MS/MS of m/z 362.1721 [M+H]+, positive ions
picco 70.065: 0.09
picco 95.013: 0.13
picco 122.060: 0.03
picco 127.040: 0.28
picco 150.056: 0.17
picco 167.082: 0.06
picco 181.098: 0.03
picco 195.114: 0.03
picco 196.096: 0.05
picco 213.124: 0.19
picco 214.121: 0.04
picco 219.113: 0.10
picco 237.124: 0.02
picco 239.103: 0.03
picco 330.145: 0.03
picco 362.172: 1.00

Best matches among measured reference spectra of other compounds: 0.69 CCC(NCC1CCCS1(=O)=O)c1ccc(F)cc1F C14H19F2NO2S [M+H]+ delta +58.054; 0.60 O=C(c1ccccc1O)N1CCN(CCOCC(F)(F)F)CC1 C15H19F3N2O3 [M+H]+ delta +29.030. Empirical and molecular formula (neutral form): C18H23N3O5. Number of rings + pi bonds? 9. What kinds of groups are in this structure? ester, amide, methoxy, pyrrolidine. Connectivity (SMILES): COC(=O)C1(C(=O)NC2CCN(C(=O)c3conc3C3CCC3)C2)CC1. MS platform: Bruker timsTOF Pro 2. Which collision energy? stepped 20/40/60 eV. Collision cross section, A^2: 187.2.
